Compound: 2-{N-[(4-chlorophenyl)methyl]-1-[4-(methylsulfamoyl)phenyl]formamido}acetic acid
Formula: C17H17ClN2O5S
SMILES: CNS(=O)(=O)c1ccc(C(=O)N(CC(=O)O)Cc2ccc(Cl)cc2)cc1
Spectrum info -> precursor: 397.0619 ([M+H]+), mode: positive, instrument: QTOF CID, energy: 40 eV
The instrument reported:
89.0387 41 C7H5+
125.0155 999 C7H6Cl+
134.0599 108 C8H8NO+
198.0226 121 C8H8NO3S+
